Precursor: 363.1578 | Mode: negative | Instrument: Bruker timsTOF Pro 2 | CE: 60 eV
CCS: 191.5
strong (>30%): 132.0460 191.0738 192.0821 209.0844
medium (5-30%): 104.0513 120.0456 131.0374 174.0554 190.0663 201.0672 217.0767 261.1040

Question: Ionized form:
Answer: [M-H]-
Question: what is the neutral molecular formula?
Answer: C19H20N6O2
Question: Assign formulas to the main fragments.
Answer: 192.0821 C14H10N-, 191.0738 C14H9N-, 132.0460 C8H6NO-
Question: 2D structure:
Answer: Cc1ccc(C(=O)NC(C)c2nnnn2C)cc1NC(=O)c1ccccc1
Question: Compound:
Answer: 3-benzamido-4-methyl-N-[1-(1-methyl-1H-1,2,3,4-tetrazol-5-yl)ethyl]benzamide
